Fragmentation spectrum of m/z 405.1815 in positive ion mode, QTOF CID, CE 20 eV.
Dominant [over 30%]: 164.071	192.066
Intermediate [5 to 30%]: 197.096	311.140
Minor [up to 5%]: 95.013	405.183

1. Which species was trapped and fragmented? [M+H]+
2. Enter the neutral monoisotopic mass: 404.1736
3. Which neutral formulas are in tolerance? C24H24N2O4 (+1.5 ppm), C19H33ClN2OS2 (+4.8 ppm), C12H30ClN6O5P (+9.5 ppm); 130 CHNOPSFCl formulas within 10 ppm
4. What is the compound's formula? C24H24N2O4
5. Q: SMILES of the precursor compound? O=C(NCc1ccc(COc2ccccc2)cc1)C1CCCN1C(=O)c1ccco1
6. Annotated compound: 1-(furan-2-carbonyl)-N-{[4-(phenoxymethyl)phenyl]methyl}pyrrolidine-2-carboxamide
